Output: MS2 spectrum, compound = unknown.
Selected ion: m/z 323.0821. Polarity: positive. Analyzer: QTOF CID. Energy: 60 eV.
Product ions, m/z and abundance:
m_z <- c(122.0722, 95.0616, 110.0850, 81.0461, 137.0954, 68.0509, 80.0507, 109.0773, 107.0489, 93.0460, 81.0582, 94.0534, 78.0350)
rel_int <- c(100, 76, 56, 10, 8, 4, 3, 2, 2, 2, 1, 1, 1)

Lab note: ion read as [M+H]+, so M = 323.0821 - 1.0073 = 322.0748 Da.
formula_candidates=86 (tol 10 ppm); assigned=C13H14N4O4S; error=+3.9 ppm; rdbe=9
Top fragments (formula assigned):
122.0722 C6H8N3+, loss of C7H7NO4S
95.0616 C5H7N2+, loss of C8H8N2O4S
80.0507 C5H6N+, loss of C8H9N3O4S
Assign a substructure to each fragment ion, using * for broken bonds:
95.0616 *Nc1ccc(*)nc1
80.0507 *c1ccc(*)nc1
Formula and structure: C13H14N4O4S; CN(C)c1ccc(NS(=O)(=O)c2ccc([N+](=O)[O-])cc2)cn1
